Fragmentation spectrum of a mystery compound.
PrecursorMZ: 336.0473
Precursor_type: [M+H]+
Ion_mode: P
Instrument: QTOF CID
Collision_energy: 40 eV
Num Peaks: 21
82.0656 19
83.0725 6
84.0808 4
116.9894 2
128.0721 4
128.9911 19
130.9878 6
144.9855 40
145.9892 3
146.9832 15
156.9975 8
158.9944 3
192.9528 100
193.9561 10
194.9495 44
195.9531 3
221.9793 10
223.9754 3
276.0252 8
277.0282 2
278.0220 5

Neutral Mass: 335.0394
Precursor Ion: C13H16ClFNO4S+
Fragments: 276.0252 C11H12ClFNO2S+, 221.9793 C7H6ClFNO2S+, 192.9528 C6H3ClFO2S+, 128.9911 C6H3ClF+, 128.0721 C6H10NO2+, 84.0808 C5H10N+, 82.0656 C5H8N+
Diagnostic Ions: 84.0808 = tetrahydropyridinium (piperidine type)
Formula: C13H15ClFNO4S
Rdbe: 6
Groups: ester, methoxy, sulfonamide, benzene ring, piperidine, aryl fluoride, aryl chloride
Smiles: COC(=O)C1CCN(S(=O)(=O)c2ccc(Cl)cc2F)CC1
